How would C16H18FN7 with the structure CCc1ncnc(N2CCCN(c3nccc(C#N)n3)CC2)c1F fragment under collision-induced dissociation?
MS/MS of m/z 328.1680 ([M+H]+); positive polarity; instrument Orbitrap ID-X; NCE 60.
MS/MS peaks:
121.051	45	C5H5N4+
122.035	67
127.066	56	C6H8FN2+
131.035	189	C6H3N4+
133.051	704	C6H5N4+
141.082	62
142.077	52	C6H9FN3+
147.066	71	C7H7N4+
154.077	600	C7H9FN3+
159.066	999	C8H7N4+
160.087	48	C9H10N3+
161.082	311	C8H9N4+
168.093	226	C8H11FN3+
180.093	307	C9H11FN3+
182.109	256	C9H13FN3+
187.098	376	C10H11N4+
